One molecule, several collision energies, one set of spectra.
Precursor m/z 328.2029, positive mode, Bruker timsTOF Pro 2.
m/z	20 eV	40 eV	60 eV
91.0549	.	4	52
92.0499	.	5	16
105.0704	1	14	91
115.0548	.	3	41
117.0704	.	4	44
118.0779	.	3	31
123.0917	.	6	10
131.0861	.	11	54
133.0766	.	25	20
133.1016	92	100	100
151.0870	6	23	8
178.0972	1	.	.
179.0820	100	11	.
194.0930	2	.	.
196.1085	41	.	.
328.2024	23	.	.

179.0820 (C9H11N2O2+) is most intense at low collision energy but is overtaken by 133.1016 (C10H13+) at high collision energy.
1. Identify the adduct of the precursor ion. [M+H]+
2. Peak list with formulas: 196.1085 C9H14N3O2+, 179.0820 C9H11N2O2+, 151.0870 C8H11N2O+, 133.1016 C10H13+, 133.0766 C8H9N2+, 131.0861 C10H11+, 123.0917 C7H11N2+, 118.0779 C9H10+
3. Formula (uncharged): C19H25N3O2
4. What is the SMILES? Cc1cccc(C(C)NC(=O)c2cn(C)nc2C2CCOC2)c1C
